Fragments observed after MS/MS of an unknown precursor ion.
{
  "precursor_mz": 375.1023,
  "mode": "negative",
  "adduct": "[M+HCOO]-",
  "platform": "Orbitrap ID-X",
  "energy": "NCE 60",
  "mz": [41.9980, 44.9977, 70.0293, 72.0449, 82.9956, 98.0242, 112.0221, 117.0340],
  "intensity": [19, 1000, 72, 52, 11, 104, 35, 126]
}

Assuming [M+HCOO]-, what neutral mass results? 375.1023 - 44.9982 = 330.1041 Da.
Formula: C17H18N2O3S, +0.9 ppm, RDBE 10 (one of 38 candidates at 5 ppm).
Peak-by-peak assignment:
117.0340 C8H5O-, loss of C10H14N2O4S
112.0221 C5H6NS-, loss of C13H13NO5
98.0242 C4H4NO2-, loss of C14H15NO3S
72.0449 C3H6NO-, loss of C15H13NO4S
70.0293 C3H4NO-, loss of C15H15NO4S
These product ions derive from CC(O)(CNC(=O)NCc1cccs1)c1cc2ccccc2o1, molecular formula C17H18N2O3S.
